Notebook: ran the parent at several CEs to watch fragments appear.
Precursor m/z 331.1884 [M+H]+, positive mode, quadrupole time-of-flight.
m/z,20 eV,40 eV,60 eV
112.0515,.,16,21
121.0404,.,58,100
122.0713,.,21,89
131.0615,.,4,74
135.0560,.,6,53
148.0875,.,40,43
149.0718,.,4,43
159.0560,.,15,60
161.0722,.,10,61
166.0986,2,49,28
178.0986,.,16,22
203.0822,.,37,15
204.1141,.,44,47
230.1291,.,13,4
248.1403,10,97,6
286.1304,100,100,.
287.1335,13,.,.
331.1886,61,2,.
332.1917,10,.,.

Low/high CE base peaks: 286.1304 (C14H16N5O2+) / 121.0404 (C6H5N2O+).
Product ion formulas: 286.1304 C14H16N5O2+; 248.1403 C13H18N3O2+; 230.1291 C13H16N3O+; 204.1141 C11H14N3O+; 203.0822 C11H11N2O2+; 178.0986 C9H12N3O+; 166.0986 C8H12N3O+; 161.0722 C9H9N2O+
Identify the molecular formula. C16H22N6O2
Any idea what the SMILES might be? Cc1n[nH]c(C2CCC(CNc3ccc(C(=O)N(C)C)cn3)O2)n1
